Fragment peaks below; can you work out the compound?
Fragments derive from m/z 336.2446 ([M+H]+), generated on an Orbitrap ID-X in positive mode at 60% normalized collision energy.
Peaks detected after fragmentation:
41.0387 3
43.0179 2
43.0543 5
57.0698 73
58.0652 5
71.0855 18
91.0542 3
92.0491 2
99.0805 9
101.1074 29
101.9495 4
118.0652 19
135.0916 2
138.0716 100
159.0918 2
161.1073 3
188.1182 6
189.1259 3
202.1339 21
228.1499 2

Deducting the [M+H]+ adduct from the precursor gives 336.2446 - 1.0073 = 335.2373 Da.
There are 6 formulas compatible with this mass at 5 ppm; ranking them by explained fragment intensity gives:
C19H30FN3O +0.1 ppm, 98%
C22H29N3 +3.5 ppm, 63%
C16H31F2N3O2 -3.3 ppm, 46%
Only C19H30FN3O explains m/z 138.0716, assigning it to C8H9FN+; C22H29N3 does not.
Scoring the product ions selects C19H30FN3O (mass error +0.1 ppm, RDBE 6).
The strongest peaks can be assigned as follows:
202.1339 C12H16N3+, loss of C7H15FO
138.0716 C8H9FN+, loss of C11H22N2O
118.0652 C8H8N+, loss of C11H23FN2O
101.1074 C5H13N2+, loss of C14H18FNO
99.0805 C6H11O+, loss of C13H20FN3
71.0855 C5H11+, loss of C14H20FN3O
57.0698 C4H9+, loss of C15H22FN3O; butyl cation
Which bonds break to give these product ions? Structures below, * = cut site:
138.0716 *NCC(*)c1ccc(F)cc1
101.1074 *N1CCN(C)CC1
99.0805 *C(=O)CC(C)(C)C
71.0855 *CC(C)(C)C
This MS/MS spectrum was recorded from c1(C(CNC(=O)CC(C)(C)C)N2CCN(C)CC2)ccc(F)cc1, which has the formula C19H30FN3O.
